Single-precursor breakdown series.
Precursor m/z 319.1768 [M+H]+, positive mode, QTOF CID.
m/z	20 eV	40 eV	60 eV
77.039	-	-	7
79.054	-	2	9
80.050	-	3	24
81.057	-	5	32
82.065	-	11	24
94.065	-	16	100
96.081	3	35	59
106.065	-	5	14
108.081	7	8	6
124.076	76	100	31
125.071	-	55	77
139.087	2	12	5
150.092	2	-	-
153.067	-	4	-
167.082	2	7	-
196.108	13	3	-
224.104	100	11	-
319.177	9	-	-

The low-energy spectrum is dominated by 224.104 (C10H14N3O3+), the high-energy spectrum by 94.065 (C6H8N+).
Question: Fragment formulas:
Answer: 224.104 C10H14N3O3+, 196.108 C9H14N3O2+, 139.087 C7H11N2O+, 125.071 C6H9N2O+, 124.076 C7H10NO+, 106.065 C7H8N+, 96.081 C6H10N+, 94.065 C6H8N+
Question: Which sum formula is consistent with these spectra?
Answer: C16H22N4O3
Question: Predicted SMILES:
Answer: C(c1cc(=O)n(C)c(=O)n1C)N1CCOCC1c1cccn1C
Question: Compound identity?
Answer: 1,3-dimethyl-6-{[3-(1-methyl-1H-pyrrol-2-yl)morpholin-4-yl]methyl}-1,2,3,4-tetrahydropyrimidine-2,4-dione
